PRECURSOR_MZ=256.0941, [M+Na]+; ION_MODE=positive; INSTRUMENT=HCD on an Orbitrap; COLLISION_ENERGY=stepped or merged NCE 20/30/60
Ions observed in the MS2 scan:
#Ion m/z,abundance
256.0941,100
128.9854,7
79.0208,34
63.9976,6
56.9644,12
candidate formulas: C11H17F2NS (-0.4 ppm), C13H15NO3 (-1.3 ppm), C8H15F4NO2 (+4.2 ppm), C6H15N7OS (-4.3 ppm); 6 CHNOPSFCl formulas within 5 ppm
formula: C13H15NO3
